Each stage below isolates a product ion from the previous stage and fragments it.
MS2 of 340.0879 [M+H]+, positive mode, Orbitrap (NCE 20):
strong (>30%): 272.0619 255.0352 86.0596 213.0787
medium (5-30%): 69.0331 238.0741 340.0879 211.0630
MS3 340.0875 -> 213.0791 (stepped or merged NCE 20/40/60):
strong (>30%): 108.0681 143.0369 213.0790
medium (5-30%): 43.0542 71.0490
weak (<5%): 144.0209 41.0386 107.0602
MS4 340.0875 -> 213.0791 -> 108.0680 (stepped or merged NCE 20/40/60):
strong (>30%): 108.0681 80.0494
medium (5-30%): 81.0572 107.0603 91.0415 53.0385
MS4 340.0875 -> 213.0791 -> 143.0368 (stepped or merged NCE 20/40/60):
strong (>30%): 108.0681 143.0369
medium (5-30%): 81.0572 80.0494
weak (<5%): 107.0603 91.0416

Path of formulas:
C15H19ClN3O2S+ -(C5H5NOS)-> C10H14ClN2O+ -(C4H6O)-> C6H8ClN2+
Question: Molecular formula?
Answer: C15H18ClN3O2S
Question: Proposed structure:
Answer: CCCC(=O)Nc1ccc(Cl)c(NC(=S)NC(=O)C2CC2)c1
